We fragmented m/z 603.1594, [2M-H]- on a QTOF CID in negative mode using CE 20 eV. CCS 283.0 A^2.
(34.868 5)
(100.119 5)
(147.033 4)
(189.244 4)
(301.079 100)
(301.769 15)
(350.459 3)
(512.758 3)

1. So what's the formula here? C14H14N4O2S
2. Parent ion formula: C28H27N8O4S2-
3. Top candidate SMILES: Cc1n[nH]c(C)c1S(=O)(=O)N1CCc2ccc(C#N)cc21
